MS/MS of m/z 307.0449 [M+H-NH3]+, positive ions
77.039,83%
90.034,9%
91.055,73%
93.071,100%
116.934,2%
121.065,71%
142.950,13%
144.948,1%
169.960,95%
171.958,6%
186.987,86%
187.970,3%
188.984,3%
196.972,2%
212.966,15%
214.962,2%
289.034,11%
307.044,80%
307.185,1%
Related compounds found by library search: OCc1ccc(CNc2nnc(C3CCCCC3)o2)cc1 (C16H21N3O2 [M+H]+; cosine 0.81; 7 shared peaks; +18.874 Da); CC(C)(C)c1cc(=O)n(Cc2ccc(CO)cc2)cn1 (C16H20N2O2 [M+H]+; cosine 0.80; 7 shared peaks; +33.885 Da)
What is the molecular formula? C14H18BrN3O
Main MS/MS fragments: 289.034 C14H14BrN2+, 212.966 C7H6BrN2O+, 186.987 C6H8BrN2+, 169.960 C6H5BrN+, 121.065 C8H9O+, 93.071 C7H9+, 91.055 C7H7+, 77.039 C6H5+
What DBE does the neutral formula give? 7
In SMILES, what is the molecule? NC1CC2CC(C(=O)NCc3ccc(Br)cn3)CC12
Instrument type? Bruker timsTOF Pro 2
Collision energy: 20/40/60 eV combined
Collision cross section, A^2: 164.3
